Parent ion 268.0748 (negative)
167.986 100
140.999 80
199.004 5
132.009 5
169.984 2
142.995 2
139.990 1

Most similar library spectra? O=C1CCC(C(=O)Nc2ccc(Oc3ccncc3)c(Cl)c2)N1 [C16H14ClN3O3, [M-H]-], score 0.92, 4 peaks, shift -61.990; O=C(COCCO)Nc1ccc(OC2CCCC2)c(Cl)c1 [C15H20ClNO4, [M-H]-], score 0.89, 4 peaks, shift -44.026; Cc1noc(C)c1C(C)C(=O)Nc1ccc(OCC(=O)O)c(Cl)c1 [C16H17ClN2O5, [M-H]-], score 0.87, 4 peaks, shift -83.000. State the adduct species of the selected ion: [M-H]-. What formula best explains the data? C13H16ClNO3. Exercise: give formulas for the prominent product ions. 199.004 C8H6ClNO3-; 167.986 C7H3ClNO2-; 132.009 C7H2NO2-. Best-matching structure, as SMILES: O=C(CO)Nc1ccc(OC2CCCC2)c(Cl)c1. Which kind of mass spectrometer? Bruker timsTOF Pro 2. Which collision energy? 40 eV. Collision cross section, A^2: 164.7.
